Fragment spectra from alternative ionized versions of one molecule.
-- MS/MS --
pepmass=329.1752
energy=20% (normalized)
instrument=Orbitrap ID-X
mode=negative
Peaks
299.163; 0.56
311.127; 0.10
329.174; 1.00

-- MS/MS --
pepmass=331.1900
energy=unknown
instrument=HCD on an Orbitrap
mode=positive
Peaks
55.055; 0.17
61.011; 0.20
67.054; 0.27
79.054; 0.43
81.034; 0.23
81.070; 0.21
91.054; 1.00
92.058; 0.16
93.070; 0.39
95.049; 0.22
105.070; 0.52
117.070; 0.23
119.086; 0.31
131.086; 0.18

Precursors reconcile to 330.1825 from 329.1752 as [M-H]-, 330.1827 from 331.1900 as [M+H]+.
Molecular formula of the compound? C20H26O4. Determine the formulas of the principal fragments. from the [M+H]+ precursor, 119.086 C9H11+; 105.070 C8H9+; 93.070 C7H9+; 91.054 C7H7+; 79.054 C6H7+. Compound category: Lipids and lipid-like molecules > Prenol lipids > Terpene lactones. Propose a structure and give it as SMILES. CC1CCC23COC(=O)C2=CC(O)CC3C1(C)CCc1ccoc1.
